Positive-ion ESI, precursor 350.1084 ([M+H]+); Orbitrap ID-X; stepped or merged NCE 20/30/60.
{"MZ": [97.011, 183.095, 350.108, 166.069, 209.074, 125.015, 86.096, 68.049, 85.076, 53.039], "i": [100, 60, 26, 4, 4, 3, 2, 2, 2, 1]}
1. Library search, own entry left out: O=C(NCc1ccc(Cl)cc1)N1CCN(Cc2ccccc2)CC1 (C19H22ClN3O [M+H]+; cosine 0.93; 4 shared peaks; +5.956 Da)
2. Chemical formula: C17H20ClN3OS
3. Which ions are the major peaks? 183.095 C9H15N2S+; 166.069 C9H12NS+; 97.011 C5H5S+
4. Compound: 1-[(4-chlorophenyl)methyl]-3-{1-[(thiophen-3-yl)methyl]pyrrolidin-3-yl}urea
5. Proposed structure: c1cc(Cl)ccc1CNC(=O)NC1CCN(Cc2ccsc2)C1
